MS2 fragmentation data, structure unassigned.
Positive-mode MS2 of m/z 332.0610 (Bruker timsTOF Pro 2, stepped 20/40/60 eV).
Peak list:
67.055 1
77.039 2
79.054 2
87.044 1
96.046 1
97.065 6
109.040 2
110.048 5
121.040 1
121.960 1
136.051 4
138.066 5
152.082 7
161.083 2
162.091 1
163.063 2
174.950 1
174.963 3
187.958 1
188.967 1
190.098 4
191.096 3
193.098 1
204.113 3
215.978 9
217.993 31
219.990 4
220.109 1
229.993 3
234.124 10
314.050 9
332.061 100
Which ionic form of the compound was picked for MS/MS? [M+H]+
State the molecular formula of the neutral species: C12H18BrN3O3
Structure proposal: CN(CC1(O)CCOCC1)c1cnn(C)c(=O)c1Br
